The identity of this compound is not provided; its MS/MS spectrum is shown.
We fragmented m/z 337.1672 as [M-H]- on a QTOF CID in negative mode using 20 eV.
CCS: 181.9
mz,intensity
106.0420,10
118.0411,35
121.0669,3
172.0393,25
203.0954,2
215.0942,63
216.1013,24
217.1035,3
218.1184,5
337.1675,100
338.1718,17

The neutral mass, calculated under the [M-H]- assumption, is 337.1672 + 1.0073 = 338.1745 Da.
Elemental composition C19H22N4O2 (+0.6 ppm, RDBE 11), picked from 37 formulas within 10 ppm.
Interpreting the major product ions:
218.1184 C13H16NO2-, loss of C6H5N3
215.0942 C11H11N4O-, loss of C8H10O
118.0411 C6H4N3-, loss of C13H17NO2
Product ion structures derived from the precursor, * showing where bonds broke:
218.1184 *C(NC(=O)Cc1ccc(OC)cc1)C(C)C
215.0942 *C(=O)NC(c1nnc2ccccn12)C(C)C
118.0411 *c1nnc2ccccn12
Taken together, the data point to COc1ccc(CC(=O)NC(c2nnc3ccccn23)C(C)C)cc1 (C19H22N4O2).
No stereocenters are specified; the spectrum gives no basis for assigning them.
